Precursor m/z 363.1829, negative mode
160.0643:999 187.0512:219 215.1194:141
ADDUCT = [M-H]-
CANDIDATE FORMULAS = C21H24N4O2 (+0.7 ppm), C16H24F4N4O (+4.3 ppm), C16H30FN2O4P (-7.0 ppm), C17H20N10 (+8.1 ppm), C21H29FO2S (+8.1 ppm); 49 CHNOPSFCl formulas within 10 ppm
FORMULA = C21H24N4O2
FRAGMENTS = 215.1194 C13H15N2O-; 187.0512 C10H7N2O2-; 160.0643 C9H8N2O-
SMILES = C#CCCC1(CCC(=O)Nc2ccc3c(c2)CCC(=O)N3CC2CC2)N=N1
INSTRUMENT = Bruker timsTOF Pro 2
COLLISION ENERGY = 40 eV
CCS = 196.2
